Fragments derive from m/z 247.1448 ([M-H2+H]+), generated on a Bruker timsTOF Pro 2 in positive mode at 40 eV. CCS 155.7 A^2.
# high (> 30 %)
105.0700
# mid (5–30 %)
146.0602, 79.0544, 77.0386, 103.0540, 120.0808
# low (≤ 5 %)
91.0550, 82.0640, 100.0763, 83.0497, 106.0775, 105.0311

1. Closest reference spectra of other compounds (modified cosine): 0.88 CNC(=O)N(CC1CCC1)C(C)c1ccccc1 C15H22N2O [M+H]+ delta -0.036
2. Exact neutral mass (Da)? 248.1525
3. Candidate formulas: C11H21FN2O3 (-1.8 ppm), C14H20N2O2 (+2.8 ppm), C12H25O3P (-3.9 ppm), C13H25ClO2 (-4.6 ppm), C7H17FN8O (+9.0 ppm); 7 CHNOPSFCl formulas within 10 ppm
4. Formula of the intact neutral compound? C14H20N2O2
5. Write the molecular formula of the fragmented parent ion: C14H19N2O2+
6. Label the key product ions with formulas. 146.0602 C9H8NO+, 105.0700 C8H9+, 103.0540 C8H7+, 79.0544 C6H7+, 77.0386 C6H5+
7. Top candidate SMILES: COc1cccc(CC(=O)N2CCCC(N)C2)c1
